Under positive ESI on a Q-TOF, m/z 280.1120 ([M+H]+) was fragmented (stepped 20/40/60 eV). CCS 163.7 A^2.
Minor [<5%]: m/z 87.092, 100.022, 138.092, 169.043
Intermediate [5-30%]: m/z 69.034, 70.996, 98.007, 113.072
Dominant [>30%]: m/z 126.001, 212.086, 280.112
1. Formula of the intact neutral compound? C13H17N3O2S
2. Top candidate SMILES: Cc1ncsc1C(=O)N1CCN(C(=O)C2CC2)CC1
